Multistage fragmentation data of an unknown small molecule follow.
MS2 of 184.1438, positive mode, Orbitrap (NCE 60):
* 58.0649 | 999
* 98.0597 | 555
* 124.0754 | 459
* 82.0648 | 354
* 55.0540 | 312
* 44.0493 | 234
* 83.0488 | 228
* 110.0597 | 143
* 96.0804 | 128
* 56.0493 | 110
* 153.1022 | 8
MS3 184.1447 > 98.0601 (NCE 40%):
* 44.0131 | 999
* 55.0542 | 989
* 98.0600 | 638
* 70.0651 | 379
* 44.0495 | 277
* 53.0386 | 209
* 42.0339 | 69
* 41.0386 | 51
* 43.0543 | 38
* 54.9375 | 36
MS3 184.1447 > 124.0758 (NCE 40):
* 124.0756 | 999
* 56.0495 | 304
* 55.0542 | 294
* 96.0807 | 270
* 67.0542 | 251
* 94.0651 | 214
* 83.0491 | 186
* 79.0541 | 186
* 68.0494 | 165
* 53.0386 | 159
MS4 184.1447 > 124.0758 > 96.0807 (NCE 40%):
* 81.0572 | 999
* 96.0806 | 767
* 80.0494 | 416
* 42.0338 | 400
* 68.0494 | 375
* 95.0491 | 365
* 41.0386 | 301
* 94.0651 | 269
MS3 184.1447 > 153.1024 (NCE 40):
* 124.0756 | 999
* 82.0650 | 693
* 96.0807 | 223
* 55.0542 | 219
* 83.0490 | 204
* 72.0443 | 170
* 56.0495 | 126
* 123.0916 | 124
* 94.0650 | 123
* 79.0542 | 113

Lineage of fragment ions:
C9H18N3O+ -(C4H10N2)-> C5H8NO+
C9H18N3O+ -(C2H8N2)-> C7H10NO+ -(CO)-> C6H10N+
C9H18N3O+ -(CH5N)-> C8H13N2O+
What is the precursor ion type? [M+H]+. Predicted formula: C9H17N3O. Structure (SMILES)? N1CCC2(CC1)C(=O)NCCN2C. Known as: 1-methyl-1,4,9-triazaspiro[5.5]undecan-5-one.
